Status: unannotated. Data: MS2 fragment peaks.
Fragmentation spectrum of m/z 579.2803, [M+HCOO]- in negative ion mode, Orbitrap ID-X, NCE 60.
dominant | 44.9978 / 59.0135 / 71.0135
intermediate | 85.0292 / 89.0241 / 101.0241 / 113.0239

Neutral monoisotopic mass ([M+HCOO]-): 579.2803 - 44.9982 = 534.2821 Da
Got 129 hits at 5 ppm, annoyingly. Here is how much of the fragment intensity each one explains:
C24H43ClN4O7 +0.1 ppm, 100%
C23H43N4O8P +0.5 ppm, 100%
C24H42F4O8 +1.0 ppm, 100%
C26H34N10O3 +1.1 ppm, 100%
C29H42O9 -1.5 ppm, 100%
Rather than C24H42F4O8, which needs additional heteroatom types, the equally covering C29H42O9 is selected (-1.5 ppm, RDBE 9).
Working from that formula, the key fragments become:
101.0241 C4H5O3-, loss of C26H38O8
89.0241 C3H5O3-, loss of C27H38O8
71.0135 C3H3O2-, loss of C27H40O9
59.0135 C2H3O2-, loss of C28H40O9; acetate or sugar cross-ring ion
44.9978 CHO2-, loss of C29H42O9
Observed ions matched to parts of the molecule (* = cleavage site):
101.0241 *C(O)C(O)C(*)CO
71.0135 *C(O)C(*)CO
In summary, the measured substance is OC1C(CO)OC(OC2CCC3(C)C(=CCC4C3CCC3(C)C(C5=CC(=O)OC5)CCC43O)C2)C(O)C1O, of composition C29H42O9.
Assigned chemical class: Steroidal glycosides
